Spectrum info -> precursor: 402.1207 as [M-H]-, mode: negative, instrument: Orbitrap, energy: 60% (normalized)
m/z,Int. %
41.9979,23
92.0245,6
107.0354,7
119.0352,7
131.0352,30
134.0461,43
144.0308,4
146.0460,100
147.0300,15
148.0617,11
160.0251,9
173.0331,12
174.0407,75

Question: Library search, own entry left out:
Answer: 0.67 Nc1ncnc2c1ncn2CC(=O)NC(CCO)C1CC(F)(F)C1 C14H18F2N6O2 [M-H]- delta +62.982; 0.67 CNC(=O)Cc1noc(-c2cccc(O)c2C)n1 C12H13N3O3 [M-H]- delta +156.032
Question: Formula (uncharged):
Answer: C21H17N5O4
Question: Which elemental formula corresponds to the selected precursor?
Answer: C21H16N5O4-
Question: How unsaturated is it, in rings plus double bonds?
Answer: 16
Question: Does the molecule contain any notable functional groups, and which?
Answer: carboxylic acid, carbamate, benzene ring, imidazole, pyrimidine
Question: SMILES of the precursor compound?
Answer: O=C(O)Cn1cnc2c(NC(=O)OC(c3ccccc3)c3ccccc3)ncnc21
